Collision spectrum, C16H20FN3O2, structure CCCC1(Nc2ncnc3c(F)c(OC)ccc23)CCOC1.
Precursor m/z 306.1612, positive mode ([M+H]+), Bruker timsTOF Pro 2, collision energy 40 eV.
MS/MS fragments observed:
151.054,10%;
177.046,8%;
179.049,31%;
194.073,100%
CCS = 172.3
